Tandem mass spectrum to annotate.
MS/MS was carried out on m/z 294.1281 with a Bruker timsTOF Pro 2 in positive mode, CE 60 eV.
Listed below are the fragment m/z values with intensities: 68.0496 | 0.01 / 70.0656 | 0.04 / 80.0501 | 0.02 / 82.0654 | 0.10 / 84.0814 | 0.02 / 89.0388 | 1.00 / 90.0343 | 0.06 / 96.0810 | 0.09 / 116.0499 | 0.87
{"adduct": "[M+H]+", "precursor_ion": "C14H20N3O2S+", "fragments": "116.0499 C8H6N+, 96.0810 C6H10N+, 89.0388 C7H5+, 82.0654 C5H8N+, 70.0656 C4H8N+", "diagnostic_ions": "70.0656 = pyrrolinium (proline/pyrrolidine immonium)", "formula": "C14H19N3O2S", "smiles": "C(#N)c1ccc(S(=O)(=O)N2CCCC2CNC)c(C)c1"}
